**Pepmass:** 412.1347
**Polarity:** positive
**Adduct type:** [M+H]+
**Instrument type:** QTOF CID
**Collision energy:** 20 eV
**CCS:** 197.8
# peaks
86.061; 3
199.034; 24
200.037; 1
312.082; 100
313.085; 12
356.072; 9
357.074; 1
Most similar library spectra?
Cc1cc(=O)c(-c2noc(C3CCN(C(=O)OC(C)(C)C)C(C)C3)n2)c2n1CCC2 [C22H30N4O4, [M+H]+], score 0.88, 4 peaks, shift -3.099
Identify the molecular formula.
C18H22FN3O5S
Hydrogen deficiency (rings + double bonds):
9
Which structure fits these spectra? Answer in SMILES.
COc1cc(F)cc2sc(NC(=O)C3COCCN3C(=O)OC(C)(C)C)nc12
